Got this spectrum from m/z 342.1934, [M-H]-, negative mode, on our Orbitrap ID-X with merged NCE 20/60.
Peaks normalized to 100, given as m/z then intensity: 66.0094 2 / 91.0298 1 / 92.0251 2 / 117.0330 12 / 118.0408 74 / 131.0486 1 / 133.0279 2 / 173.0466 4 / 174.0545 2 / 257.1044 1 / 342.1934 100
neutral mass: 343.2008
formula: C18H25N5O2
fragments: 173.0466 C8H5N4O-, 118.0408 C6H4N3-, 117.0330 C6H3N3-
smiles: O=C(NCC1(N2CCCCC2)CCOCC1)c1ccc2[nH]cnc2n1
name: N-{[4-(piperidin-1-yl)oxan-4-yl]methyl}-3H-imidazo[4,5-b]pyridine-5-carboxamide
